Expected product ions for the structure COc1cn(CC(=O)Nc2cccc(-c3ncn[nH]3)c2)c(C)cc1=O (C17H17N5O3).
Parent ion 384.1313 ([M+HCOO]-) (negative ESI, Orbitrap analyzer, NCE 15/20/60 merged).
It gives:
mz,intensity,formula
61.9877,5,
123.0319,10,
137.0474,5,
138.0553,4,
157.0636,3,
158.0590,21,
159.0668,19,
163.0267,3,
169.0511,4,
178.0502,4,C9H8NO3-
185.0460,18,
199.0616,41,
264.0883,3,
265.0959,3,
280.1197,5,C15H14N5O-
338.1260,100,C17H16N5O3-
